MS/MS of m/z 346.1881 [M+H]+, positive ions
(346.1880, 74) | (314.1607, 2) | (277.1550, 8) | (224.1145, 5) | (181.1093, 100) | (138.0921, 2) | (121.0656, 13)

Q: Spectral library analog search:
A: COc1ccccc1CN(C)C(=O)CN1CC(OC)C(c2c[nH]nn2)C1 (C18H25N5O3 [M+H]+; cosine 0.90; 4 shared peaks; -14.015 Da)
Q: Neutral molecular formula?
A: C17H23N5O3
Q: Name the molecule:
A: 2-[(2S,4R)-4-methoxy-2-(1H-1,2,4-triazol-5-yl)pyrrolidin-1-yl]-N-[(2-methoxyphenyl)methyl]acetamide
Q: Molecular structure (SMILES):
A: c1ccc(OC)c(CNC(=O)CN2CC(OC)CC2c2ncn[nH]2)c1
Q: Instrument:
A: Bruker timsTOF Pro 2
Q: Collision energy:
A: 20 eV
Q: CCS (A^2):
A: 183.4
